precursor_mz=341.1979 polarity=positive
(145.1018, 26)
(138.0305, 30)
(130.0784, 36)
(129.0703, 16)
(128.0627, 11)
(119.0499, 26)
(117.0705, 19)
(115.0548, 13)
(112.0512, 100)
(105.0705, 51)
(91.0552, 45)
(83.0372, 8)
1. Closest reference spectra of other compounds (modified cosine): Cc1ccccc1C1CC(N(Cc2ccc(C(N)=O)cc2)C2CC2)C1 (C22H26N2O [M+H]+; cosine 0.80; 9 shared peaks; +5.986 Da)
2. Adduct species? [M+H]+
3. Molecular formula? C19H24N4O2
4. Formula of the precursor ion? C19H25N4O2+
5. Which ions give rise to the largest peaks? 145.1018 C11H13+; 138.0305 C5H4N3O2+; 130.0784 C10H10+; 129.0703 C10H9+; 117.0705 C9H9+; 112.0512 C4H6N3O+; 105.0705 C8H9+; 91.0552 C7H7+
6. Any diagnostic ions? 91.0552 = benzyl/tropylium
7. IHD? 10
8. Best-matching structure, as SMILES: Cc1ccccc1C1CCCN1C(=O)Nc1ccc(OC(C)C)nn1
9. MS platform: Bruker timsTOF Pro 2
10. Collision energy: 60 eV
11. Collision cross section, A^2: 185.4
